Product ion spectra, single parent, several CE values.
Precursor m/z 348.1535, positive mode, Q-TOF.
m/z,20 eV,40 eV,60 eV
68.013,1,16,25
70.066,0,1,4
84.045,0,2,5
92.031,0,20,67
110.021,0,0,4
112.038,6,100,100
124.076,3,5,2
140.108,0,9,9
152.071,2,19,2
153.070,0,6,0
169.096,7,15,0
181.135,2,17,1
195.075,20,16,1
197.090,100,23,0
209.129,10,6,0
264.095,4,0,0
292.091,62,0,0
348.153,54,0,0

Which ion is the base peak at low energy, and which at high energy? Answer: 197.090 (C7H12F3N2O+) and 112.038 (C3H5F3N+), respectively.
What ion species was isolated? [M+H]+
What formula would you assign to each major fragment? 292.091 C11H13F3N3O3+; 209.129 C11H17N2O2+; 197.090 C7H12F3N2O+; 195.075 C7H10F3N2O+; 169.096 C6H12F3N2+; 112.038 C3H5F3N+; 92.031 C3H4F2N+; 68.013 C3H2NO+
What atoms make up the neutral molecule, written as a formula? C15H20F3N3O3
Compound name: 3-(butan-2-yl)-N-methyl-N-[2-oxo-1-(2,2,2-trifluoroethyl)pyrrolidin-3-yl]-1,2-oxazole-5-carboxamide
Assigned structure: C1CC(N(C)C(=O)c2cc(C(C)CC)no2)C(=O)N1CC(F)(F)F
